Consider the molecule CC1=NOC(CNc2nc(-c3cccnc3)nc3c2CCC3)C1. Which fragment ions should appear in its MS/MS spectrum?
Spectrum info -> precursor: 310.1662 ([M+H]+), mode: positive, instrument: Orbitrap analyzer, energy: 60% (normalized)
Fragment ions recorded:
{"peaks": [[107.060,0.25],[108.068,0.07],[109.076,0.07],[196.087,0.09,"C12H10N3+"],[211.098,0.14,"C12H11N4+"],[213.113,0.25,"C12H13N4+"],[225.114,0.26,"C13H13N4+"],[253.145,1.00,"C15H17N4+"]]}
